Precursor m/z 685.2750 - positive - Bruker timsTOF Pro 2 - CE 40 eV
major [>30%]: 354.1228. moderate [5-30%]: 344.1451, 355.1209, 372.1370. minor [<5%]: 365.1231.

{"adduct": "[2M+H]+", "neutral_mass": "342.1328", "formula": "C17H18N4O4", "precursor_ion": "C34H37N8O8+"}
